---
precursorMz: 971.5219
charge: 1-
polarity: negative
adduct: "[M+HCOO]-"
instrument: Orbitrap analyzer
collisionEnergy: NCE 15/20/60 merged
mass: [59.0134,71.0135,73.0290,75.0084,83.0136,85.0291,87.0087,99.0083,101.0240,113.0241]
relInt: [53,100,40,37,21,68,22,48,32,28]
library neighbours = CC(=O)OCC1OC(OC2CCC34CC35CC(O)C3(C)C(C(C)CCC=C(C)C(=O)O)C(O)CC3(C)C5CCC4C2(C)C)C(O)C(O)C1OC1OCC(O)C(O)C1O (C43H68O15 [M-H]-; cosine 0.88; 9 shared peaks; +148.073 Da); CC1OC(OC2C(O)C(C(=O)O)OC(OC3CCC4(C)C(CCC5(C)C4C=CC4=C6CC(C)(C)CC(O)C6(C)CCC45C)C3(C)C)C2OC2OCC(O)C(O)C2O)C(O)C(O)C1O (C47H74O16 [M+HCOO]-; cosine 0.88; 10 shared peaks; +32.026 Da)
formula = C48H78O17
precursor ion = C49H79O19-
fragments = 113.0241 C5H5O3-; 101.0240 C4H5O3-; 99.0083 C4H3O3-; 85.0291 C4H5O2-; 75.0084 C2H3O3-; 73.0290 C3H5O2-; 71.0135 C3H3O2-; 59.0134 C2H3O2-
class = Lipids and lipid-like molecules > Prenol lipids > Terpene glycosides
np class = Terpenoids; Triterpenoids; Oleanane triterpenoids
groups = carboxylic acid; alcohol; glycoside
smiles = C1CC2(C)C(=CCC3C4(C)CCC(OC5OC(C(=O)O)C(O)C(O)C5OC5OC(CO)C(O)C(O)C5OC5OC(C)C(O)C(O)C5O)C(C)(C)C4CCC32C)C2CC(C)(C)CC(O)C12C
main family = Fabaceae
